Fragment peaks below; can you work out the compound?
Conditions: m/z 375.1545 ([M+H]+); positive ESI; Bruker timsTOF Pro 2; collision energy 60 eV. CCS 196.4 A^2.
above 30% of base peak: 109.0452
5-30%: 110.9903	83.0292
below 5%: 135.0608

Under [M+H]+, neutral M equals 375.1545 - 1.0073 = 374.1472 Da.
10 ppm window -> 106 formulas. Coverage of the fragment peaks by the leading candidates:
C13H23FN8S2 +0.3 ppm, 100%
C20H23FN2O2S +2.1 ppm, 100%
C19H25ClF2O3 +3.2 ppm, 100%
C18H25F2O4P +3.7 ppm, 100%
The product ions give C20H23FN2O2S and C13H23FN8S2 the same support; formula: C20H23FN2O2S (+2.1 ppm, RDBE 10).
Which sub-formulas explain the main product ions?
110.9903 C5H3OS+, loss of C15H21FN2O
109.0452 C7H6F+, loss of C13H18N2O2S; fluorobenzyl
Structural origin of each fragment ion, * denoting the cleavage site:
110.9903 *C(=O)c1cccs1
109.0452 *C(*)c1ccc(F)cc1
Pretty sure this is N-[cyclopentyl(4-fluorophenyl)methyl]-3-[(thiophen-2-yl)formamido]propanamide, C20H23FN2O2S, SMILES O=C(CCNC(=O)c1cccs1)NC(c1ccc(F)cc1)C1CCCC1.
